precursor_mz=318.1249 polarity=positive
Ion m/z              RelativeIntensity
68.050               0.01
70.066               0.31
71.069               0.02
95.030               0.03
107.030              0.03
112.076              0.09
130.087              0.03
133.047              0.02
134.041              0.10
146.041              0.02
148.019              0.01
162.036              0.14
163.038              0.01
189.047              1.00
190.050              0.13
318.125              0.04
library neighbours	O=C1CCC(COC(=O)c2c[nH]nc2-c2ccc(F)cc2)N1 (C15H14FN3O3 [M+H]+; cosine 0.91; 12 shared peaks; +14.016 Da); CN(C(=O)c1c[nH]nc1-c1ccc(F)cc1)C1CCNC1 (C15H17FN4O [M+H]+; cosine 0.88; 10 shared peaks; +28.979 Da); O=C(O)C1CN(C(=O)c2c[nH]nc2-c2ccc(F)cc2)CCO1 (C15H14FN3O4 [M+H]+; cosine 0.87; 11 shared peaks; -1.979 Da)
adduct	[M+H]+
formula	C16H16FN3O3
fragments	189.047 C10H6FN2O+; 112.076 C6H10NO+; 95.030 C6H4F+; 70.066 C4H8N+
diagnostic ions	70.066 = pyrrolinium (proline/pyrrolidine immonium)
groups	ester, amide, benzene ring, pyrrolidine, pyrazole, aryl fluoride
smiles	CC(=O)N1CCC(OC(=O)c2c[nH]nc2-c2ccc(F)cc2)C1
instrument	Bruker timsTOF Pro 2
collision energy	stepped 20/40/60 eV
ccs	167.4
